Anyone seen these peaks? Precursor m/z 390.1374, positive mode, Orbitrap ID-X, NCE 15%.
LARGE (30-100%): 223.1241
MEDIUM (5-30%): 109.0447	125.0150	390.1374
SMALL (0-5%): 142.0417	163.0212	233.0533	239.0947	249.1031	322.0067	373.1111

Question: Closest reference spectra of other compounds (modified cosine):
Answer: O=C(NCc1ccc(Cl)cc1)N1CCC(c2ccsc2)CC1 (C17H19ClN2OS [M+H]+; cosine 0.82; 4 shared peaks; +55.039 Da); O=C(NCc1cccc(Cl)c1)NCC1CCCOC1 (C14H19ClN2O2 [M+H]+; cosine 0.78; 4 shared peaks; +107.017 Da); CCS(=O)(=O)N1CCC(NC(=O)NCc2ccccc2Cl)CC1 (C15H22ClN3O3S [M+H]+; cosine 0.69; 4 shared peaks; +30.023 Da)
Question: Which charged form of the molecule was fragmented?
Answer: [M+H]+
Question: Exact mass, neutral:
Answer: 389.1306
Question: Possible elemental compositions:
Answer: C13H29ClN3O4PS (-0.9 ppm), C20H21ClFN3O2 (-1.3 ppm), C11H23ClF2N7O2P (-1.6 ppm), C11H28N5O4PS2 (-4.9 ppm); 56 CHNOPSFCl formulas within 5 ppm
Question: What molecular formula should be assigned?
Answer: C20H21ClFN3O2
Question: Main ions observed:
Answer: 223.1241 C12H16FN2O+; 125.0150 C7H6Cl+; 109.0447 C7H6F+
Question: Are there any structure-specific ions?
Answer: 125.0150 = chlorobenzyl; 109.0447 = fluorobenzyl
Question: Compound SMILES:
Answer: N1(Cc2ccc(F)cc2)CC(CNC(=O)NCc2ccc(Cl)cc2)CC1=O
